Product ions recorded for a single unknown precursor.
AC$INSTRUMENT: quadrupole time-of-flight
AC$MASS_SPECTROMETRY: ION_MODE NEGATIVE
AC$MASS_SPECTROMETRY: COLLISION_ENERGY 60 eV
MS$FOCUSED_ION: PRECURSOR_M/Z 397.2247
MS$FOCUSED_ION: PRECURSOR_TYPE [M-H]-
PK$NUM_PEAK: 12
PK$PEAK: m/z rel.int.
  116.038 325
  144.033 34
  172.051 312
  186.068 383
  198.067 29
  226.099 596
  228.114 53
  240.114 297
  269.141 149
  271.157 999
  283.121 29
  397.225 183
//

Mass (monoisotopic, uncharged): 398.2318. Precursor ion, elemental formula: C22H29N4O3-. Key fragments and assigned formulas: 271.157 C15H19N4O-, 269.141 C15H17N4O-, 240.114 C14H14N3O-, 228.114 C13H14N3O-, 226.099 C13H12N3O-, 186.068 C10H8N3O-, 172.051 C9H6N3O-, 116.038 C7H4N2-. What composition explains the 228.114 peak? C13H14N3O-. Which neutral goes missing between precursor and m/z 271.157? C7H10O2. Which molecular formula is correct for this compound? C22H30N4O3. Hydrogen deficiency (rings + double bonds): 10. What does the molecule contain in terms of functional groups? amide; pyridine; piperidine. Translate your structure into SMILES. CN(CC1CCCN(C(=O)c2cnc3cc[nH]c3c2)C1)C(=O)CCC1CCOC1.
